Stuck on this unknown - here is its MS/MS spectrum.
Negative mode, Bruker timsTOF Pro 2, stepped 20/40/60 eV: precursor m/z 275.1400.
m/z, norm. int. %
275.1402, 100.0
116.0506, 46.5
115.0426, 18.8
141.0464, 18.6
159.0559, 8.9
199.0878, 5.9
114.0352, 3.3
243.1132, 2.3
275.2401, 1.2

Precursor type [M-H]-; M(neutral) = 275.1400 + 1.0073 = 276.1473 Da.
14 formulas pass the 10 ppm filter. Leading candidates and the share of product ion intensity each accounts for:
C15H20N2O3 -0.4 ppm, 100%
C9H21N6O2P +3.3 ppm, 34%
C8H17FN8O2 +5.2 ppm, 52%
C11H16N8O +9.3 ppm, 100%
C13H17FN6 -9.4 ppm, 98%
Both C15H20N2O3 and C11H16N8O annotate the same product ions, yet the formula is C15H20N2O3 (-0.4 ppm, RDBE 7).
What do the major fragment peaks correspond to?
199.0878 C12H11N2O-, loss of C3H8O2
159.0559 C9H7N2O-, loss of C6H12O2
141.0464 C9H5N2-, loss of C6H14O3
116.0506 C8H6N-, loss of C7H13NO3
115.0426 C8H5N-, loss of C7H14NO3
114.0352 C8H4N-, loss of C7H15NO3
Suggested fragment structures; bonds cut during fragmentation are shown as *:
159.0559 *NC(=O)c1ccc2[nH]ccc2c1
116.0506 *c1ccc2[nH]ccc2c1
115.0426 *c1ccc2[nH]ccc2c1
114.0352 *c1ccc2[nH]ccc2c1
The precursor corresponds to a C15H20N2O3 species with structure COCC(C)(CCO)NC(=O)c1ccc2[nH]ccc2c1.
